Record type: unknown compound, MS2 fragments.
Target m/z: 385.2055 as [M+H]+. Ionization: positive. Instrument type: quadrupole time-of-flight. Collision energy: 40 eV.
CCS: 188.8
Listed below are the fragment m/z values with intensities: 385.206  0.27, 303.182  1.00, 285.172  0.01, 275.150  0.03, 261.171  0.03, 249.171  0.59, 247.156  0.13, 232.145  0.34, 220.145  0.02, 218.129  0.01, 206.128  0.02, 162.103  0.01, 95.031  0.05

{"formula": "C18H26F2N4O3", "smiles": "O=C(CCOCC(F)F)N1CCC(c2nccc(N3CCOCC3)n2)CC1", "name": "3-(2,2-difluoroethoxy)-1-{4-[4-(morpholin-4-yl)pyrimidin-2-yl]piperidin-1-yl}propan-1-one"}
